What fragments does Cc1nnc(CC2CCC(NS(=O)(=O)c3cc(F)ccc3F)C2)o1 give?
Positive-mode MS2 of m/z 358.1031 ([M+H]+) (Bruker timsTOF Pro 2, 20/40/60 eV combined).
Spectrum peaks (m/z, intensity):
LOW (≤ 5 %) | 81.0708 128.0499 176.9817
MID (5–30 %) | 99.0559 164.0268 341.0722
HIGH (> 30 %) | 165.1028 358.1036
Collision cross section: 175.2
